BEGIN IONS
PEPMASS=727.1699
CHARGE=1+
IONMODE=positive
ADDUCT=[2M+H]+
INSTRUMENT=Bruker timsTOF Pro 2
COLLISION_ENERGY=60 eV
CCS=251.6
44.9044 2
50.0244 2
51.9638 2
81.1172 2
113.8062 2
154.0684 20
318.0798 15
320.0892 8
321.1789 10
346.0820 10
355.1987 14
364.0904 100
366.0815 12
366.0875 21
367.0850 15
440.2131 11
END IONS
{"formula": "C17H18ClN3O2S", "groups": "carboxylic acid; benzene ring; pyrrolidine; aryl chloride", "smiles": "OC(=O)C12CCCC1CN(c1nnc(Cc3ccc(Cl)cc3)s1)C2"}
